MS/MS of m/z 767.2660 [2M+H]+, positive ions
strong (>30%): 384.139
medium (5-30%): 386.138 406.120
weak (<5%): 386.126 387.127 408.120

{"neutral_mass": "383.1304", "formula": "C20H21N3O3S", "instrument": "Bruker timsTOF Pro 2", "collision_energy": "20 eV", "ccs": "259.5"}
